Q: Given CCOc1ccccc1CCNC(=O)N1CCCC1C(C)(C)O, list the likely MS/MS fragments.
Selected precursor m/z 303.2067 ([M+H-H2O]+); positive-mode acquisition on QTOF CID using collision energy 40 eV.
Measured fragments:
82.0648 2 C5H8N+
84.0814 14 C5H10N+
93.0700 4 C7H9+
95.0857 12 C7H11+
96.0814 8 C6H10N+
97.0890 10 C6H11N+
110.0976 10 C7H12N+
112.1130 100 C7H14N+
121.0656 22 C8H9O+
138.0921 29 C8H12NO+
149.0968 3 C10H13O+
Collision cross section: 169.7
